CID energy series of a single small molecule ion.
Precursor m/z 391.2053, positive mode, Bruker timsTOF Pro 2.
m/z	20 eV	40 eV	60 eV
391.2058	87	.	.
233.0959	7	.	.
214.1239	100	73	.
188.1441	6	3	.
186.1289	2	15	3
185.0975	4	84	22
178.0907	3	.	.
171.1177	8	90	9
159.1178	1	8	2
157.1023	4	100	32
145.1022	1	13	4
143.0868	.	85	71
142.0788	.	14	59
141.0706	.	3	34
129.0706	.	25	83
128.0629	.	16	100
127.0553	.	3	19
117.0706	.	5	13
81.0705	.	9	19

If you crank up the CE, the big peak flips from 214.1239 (C14H16NO+) to 128.0629 (C10H8+).
adduct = [M+H]+
formula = C21H30N2O3S
name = 4-(4-ethylphenyl)-N-(4-methanesulfonylcyclohexyl)-1,2,3,6-tetrahydropyridine-1-carboxamide
smiles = CS(=O)(=O)C1CCC(NC(=O)N2CC=C(c3ccc(CC)cc3)CC2)CC1
